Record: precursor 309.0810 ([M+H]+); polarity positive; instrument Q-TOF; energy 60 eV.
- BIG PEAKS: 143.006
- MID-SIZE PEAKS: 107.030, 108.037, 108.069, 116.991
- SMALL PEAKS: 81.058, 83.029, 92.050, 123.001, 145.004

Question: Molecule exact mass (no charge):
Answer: 308.0728
Question: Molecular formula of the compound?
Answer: C15H14ClFN2O2
Question: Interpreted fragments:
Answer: 143.006 C7H5ClF+; 108.069 C6H8N2+; 108.037 C7H5F+; 107.030 C7H4F+
Question: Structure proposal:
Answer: N(C(=O)CO)c1cccc(NCc2ccc(Cl)c(F)c2)c1
